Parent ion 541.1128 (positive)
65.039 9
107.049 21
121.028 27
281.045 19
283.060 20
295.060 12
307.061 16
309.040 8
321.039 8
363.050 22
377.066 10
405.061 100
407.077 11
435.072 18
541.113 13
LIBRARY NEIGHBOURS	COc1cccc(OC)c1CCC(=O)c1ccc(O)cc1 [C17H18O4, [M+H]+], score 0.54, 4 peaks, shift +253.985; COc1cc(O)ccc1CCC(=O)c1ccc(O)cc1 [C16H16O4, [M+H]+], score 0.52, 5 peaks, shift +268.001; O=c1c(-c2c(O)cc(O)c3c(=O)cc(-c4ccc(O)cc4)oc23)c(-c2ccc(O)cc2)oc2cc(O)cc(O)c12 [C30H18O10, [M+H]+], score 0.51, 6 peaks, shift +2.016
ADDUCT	[M+H-H2O]+
FORMULA	C30H22O11
FRAGMENTS	405.061 C22H13O8+, 363.050 C20H11O7+, 283.060 C16H11O5+, 121.028 C7H5O2+, 107.049 C7H7O+
SMILES	O=C1c2c(O)cc(O)cc2OC12c1c(cc(O)c3c1OC(c1ccc(O)cc1)C(O)C3)OC2(O)c1ccc(O)cc1
INSTRUMENT	Orbitrap ID-X, MSn scans merged into one pseudo-MS2
COLLISION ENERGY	stepped or merged NCE 20/30/40/60
